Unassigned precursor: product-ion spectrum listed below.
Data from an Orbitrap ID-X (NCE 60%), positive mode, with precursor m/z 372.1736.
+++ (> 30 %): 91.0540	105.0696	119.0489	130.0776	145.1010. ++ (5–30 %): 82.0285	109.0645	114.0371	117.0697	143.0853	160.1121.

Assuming [M+H]+, subtracting the adduct gives 372.1736 - 1.0073 = 371.1663 Da for the neutral.
Taking C20H25N3O2S from the 33 candidates at 5 ppm (-1.1 ppm error, RDBE 10).
With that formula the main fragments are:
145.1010 C11H13+, loss of C9H13N3O2S
130.0776 C10H10+, loss of C10H16N3O2S
117.0697 C9H9+, loss of C11H17N3O2S
105.0696 C8H9+, loss of C12H17N3O2S
91.0540 C7H7+, loss of C13H19N3O2S; benzyl/tropylium
Substructure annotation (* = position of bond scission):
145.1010 *CCCC(*)c1cccc(C)c1
130.0776 *CCC(*)c1cccc(C)c1
117.0697 *CC(*)c1cccc(C)c1
105.0696 *C(*)c1cccc(C)c1
Record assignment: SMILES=CCNC(=O)c1cc(NC(=O)N2CCCC2c2cccc(C)c2)c(C)s1; formula=C20H25N3O2S
